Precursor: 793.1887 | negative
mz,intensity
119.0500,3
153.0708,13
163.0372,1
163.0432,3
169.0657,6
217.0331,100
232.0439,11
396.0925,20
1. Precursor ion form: [2M-H]-
2. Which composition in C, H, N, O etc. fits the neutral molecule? C21H19NO5S
3. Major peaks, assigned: 232.0439 C12H10NO2S-; 217.0331 C12H9O2S-; 153.0708 C12H9-; 119.0500 C8H7O-
4. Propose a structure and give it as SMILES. O=C(O)C(Cc1ccc(O)cc1)NS(=O)(=O)c1ccc(-c2ccccc2)cc1
5. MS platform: Bruker timsTOF Pro 2
6. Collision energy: 60 eV
7. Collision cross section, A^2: 261.0
